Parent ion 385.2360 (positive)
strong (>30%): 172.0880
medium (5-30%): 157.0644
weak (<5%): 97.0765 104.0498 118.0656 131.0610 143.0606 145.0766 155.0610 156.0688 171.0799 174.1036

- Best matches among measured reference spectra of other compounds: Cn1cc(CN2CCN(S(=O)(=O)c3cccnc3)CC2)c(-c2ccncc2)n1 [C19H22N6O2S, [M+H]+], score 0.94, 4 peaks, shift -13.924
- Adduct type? [M+H]+
- Which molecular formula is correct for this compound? C20H28N6O2
- Assign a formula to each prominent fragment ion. 172.0880 C10H10N3+, 131.0610 C8H7N2+
- Which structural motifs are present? amide, tertiary amine, pyridine, piperazine, morpholine, pyrazole
- Translate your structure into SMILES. Cn1cc(CN2CCN(CC(=O)N3CCOCC3)CC2)c(-c2ccncc2)n1
- Which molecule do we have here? 2-(4-{[1-methyl-3-(pyridin-4-yl)-1H-pyrazol-4-yl]methyl}piperazin-1-yl)-1-(morpholin-4-yl)ethan-1-one
- MS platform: Bruker timsTOF Pro 2
- Collision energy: 40 eV
- Collision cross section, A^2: 194.3
